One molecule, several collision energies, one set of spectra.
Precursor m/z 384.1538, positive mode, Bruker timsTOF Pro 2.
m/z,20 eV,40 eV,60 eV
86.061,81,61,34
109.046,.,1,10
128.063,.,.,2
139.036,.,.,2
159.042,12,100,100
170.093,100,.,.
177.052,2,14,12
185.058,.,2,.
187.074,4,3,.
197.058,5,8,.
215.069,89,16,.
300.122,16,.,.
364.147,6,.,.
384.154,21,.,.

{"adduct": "[M+H]+", "formula": "C18H20F3N3O3", "smiles": "Cc1noc(C2COCCN2C(=O)CCCc2cccc(C(F)(F)F)c2)n1"}
